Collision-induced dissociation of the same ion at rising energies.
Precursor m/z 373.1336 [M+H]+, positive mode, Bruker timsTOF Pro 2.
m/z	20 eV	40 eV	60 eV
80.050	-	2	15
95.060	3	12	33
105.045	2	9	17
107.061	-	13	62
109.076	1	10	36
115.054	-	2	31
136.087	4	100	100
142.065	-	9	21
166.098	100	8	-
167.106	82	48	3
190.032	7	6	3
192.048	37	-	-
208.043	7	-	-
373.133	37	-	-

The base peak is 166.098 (C8H12N3O+) when the collision energy is low and 136.087 (C7H10N3+) when it is high.
Fragments	166.098 C8H12N3O+, 142.065 C10H8N+, 136.087 C7H10N3+, 109.076 C6H9N2+, 107.061 C6H7N2+, 105.045 C6H5N2+, 95.060 C5H7N2+, 80.050 C5H6N+
Formula	C18H20N4O3S
Smiles	Cc1cnc2c(S(=O)(=O)N3CCOC(c4cnn(C)c4)C3)cccc2c1
Name	3-methyl-8-{[2-(1-methyl-1H-pyrazol-4-yl)morpholin-4-yl]sulfonyl}quinoline
